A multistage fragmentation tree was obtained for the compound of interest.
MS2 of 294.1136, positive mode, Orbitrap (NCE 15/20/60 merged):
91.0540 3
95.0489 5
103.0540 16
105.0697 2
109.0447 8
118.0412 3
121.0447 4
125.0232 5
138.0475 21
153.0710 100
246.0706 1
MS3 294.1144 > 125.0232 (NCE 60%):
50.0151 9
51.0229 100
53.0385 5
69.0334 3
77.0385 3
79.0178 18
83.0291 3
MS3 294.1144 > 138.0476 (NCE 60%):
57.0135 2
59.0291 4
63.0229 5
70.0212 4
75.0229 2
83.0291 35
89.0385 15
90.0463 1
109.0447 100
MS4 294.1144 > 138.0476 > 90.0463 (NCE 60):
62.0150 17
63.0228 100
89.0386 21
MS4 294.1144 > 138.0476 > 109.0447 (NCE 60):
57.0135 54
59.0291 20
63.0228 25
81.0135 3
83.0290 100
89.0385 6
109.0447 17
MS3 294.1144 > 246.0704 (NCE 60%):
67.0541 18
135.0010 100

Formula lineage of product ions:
C15H17FNO4+ -(C9H12FNO)-> C6H5O3+
C15H17FNO4+ -(C7H10NO3)-> C8H7FO+ -(CHFO)-> C7H6+
C15H17FNO4+ -(C7H10NO3)-> C8H7FO+ -(CHO)-> C7H6F+
C15H17FNO4+ -(CH6NO)-> C14H11FO3+
What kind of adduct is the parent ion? [M+H]+
Deduce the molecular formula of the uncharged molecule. C15H16FNO4
Connectivity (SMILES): Fc1cc(C(C)NCc2ccc(C(=O)O)o2)ccc1OC
